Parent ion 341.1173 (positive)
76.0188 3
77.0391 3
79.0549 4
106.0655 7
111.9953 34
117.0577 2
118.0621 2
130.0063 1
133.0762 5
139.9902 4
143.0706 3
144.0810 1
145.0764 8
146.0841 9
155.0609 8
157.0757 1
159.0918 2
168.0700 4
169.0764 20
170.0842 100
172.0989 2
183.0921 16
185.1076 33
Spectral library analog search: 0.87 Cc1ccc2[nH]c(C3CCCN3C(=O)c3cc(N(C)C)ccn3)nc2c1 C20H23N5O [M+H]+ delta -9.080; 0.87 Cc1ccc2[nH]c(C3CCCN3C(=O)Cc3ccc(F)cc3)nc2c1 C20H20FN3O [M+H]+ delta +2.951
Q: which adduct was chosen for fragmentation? [M+H]+
Possible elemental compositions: C13H25O6PS (-2.7 ppm), C18H17ClN4O (+2.7 ppm), C11H22ClN4O4P (+9.7 ppm); 83 CHNOPSFCl formulas within 10 ppm
Formula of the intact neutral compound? C18H17ClN4O
Assigned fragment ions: 185.1076 C12H13N2+, 170.0842 C11H10N2+, 111.9953 C5H3ClN+
Functional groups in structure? amide; benzene ring; pyridine; pyrrolidine; imidazole; aryl chloride
Structure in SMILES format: Cc1ccc2[nH]c(C3CCCN3C(=O)c3ccc(Cl)cn3)nc2c1
Known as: 2-[1-(5-chloropyridine-2-carbonyl)pyrrolidin-2-yl]-5-methyl-1H-1,3-benzodiazole
Instrument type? Bruker timsTOF Pro 2
Which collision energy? 60 eV
CCS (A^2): 184.0
